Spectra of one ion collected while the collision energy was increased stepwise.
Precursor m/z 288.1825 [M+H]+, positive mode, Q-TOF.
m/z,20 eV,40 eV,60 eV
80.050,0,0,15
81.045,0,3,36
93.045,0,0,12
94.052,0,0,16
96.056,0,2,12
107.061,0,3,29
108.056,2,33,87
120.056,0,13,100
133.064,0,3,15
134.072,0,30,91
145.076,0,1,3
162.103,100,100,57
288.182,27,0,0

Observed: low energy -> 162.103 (C9H12N3+) base peak; high energy -> 120.056 (C6H6N3+) base peak.
MS2 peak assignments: 162.103 C9H12N3+, 134.072 C7H8N3+, 120.056 C6H6N3+, 108.056 C5H6N3+, 107.061 C6H7N2+, 96.056 C4H6N3+, 94.052 C5H6N2+, 93.045 C5H5N2+
Molecular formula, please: C15H21N5O
Give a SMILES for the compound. Cc1cc(CN(C)C2CCCN(c3cccnn3)C2)on1
